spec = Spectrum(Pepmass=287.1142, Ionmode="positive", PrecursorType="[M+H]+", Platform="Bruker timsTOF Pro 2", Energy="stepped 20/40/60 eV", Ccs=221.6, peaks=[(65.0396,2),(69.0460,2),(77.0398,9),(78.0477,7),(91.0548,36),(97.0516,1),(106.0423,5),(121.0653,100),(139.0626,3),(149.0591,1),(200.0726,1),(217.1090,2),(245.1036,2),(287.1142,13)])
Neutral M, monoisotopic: 286.1066
Annotate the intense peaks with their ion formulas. 121.0653 C8H9O+; 91.0548 C7H7+; 78.0477 C6H6+; 77.0398 C6H5+
The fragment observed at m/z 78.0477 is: C6H6+
Q: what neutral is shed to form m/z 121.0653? C6H6N4O2
Which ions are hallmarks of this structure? 91.0548 = benzyl/tropylium, 77.0398 = phenyl
Formula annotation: C14H14N4O3
Best-matching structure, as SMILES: COc1cccc(Cc2nc(Cc3noc(C)n3)no2)c1
Title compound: 5-[(3-methoxyphenyl)methyl]-3-[(5-methyl-1,2,4-oxadiazol-3-yl)methyl]-1,2,4-oxadiazole
